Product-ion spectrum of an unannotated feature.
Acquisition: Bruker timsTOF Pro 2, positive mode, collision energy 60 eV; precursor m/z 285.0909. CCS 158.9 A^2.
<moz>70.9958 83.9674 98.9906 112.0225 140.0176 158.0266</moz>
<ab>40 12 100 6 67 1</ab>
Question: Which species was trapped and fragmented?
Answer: [M+H]+
Question: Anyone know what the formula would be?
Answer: C12H16N2O4S
Question: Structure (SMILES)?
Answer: Cc1nc(C(=O)N2CCOC(CC(=O)O)C2)c(C)s1
